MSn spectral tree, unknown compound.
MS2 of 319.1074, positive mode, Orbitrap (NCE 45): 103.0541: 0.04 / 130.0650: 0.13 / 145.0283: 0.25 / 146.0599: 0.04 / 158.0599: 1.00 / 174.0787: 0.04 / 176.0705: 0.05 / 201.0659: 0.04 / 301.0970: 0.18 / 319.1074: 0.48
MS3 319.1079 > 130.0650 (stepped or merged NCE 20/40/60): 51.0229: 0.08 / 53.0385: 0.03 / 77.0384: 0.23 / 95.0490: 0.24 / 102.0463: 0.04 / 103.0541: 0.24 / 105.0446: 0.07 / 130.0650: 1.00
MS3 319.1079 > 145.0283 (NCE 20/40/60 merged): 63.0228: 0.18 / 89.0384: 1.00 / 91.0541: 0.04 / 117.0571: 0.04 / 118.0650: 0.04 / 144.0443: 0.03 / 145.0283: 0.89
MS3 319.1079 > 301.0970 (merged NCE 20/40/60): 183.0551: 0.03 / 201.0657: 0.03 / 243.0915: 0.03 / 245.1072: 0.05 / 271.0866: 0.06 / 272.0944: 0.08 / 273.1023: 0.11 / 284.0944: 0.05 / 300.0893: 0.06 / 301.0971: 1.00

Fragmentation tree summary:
C19H15N2O3+ -(C10H7NO3)-> C9H8N+
C19H15N2O3+ -(C10H10N2O)-> C9H5O2+
C19H15N2O3+ -(H2O)-> C19H13N2O2+
1. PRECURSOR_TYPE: [M+H]+
2. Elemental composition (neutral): C19H14N2O3
3. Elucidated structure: O=C(NCc1cncc(-c2ccoc2)c1)c1cc2ccccc2o1
